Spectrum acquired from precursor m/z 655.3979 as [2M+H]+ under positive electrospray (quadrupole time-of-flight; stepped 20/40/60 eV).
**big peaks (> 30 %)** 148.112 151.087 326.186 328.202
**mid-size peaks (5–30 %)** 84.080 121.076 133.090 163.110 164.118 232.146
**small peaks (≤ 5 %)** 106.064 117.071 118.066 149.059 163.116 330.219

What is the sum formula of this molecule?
C19H25N3O2
Assigned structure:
CCc1ccc(C2CCCCN2C(=O)C2CCCc3[nH]ncc32)o1
